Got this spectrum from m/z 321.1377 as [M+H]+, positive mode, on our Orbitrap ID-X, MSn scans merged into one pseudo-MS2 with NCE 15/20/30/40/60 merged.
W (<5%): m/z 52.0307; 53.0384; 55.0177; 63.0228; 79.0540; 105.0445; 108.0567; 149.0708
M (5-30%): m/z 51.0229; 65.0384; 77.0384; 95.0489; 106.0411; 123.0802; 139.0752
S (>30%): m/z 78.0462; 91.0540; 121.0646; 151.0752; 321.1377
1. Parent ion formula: C15H21N4O2S+
2. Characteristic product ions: 91.0540 = benzyl/tropylium; 77.0384 = phenyl
3. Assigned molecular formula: C15H20N4O2S
4. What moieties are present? methoxy; tertiary amine; benzene ring; piperazine
5. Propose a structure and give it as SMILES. COc1ccc(OC)c(CN2CCN(c3nncs3)CC2)c1
